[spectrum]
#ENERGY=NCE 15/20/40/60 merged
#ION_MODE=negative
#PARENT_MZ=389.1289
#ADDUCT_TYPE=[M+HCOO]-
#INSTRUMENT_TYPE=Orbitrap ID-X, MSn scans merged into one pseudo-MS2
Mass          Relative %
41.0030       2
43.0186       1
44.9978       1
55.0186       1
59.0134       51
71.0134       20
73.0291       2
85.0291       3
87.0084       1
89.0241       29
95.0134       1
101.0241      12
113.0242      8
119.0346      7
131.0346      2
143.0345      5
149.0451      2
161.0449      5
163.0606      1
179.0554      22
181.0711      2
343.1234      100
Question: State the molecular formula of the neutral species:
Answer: C12H24O11
Question: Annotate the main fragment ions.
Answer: 343.1234 C12H23O11-; 179.0554 C6H11O6-; 89.0241 C3H5O3-; 71.0134 C3H3O2-; 59.0134 C2H3O2-
Question: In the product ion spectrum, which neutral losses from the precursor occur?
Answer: CH2O2 (formic acid from the adduct) to 343.1234
Question: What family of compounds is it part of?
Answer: Fatty acyl glycosides
Question: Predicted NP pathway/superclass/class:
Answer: Carbohydrates > Saccharides
Question: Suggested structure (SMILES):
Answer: OCC(O)C(O)C(OC1OC(CO)C(O)C(O)C1O)C(O)CO
Question: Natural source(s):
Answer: Helianthus annuus
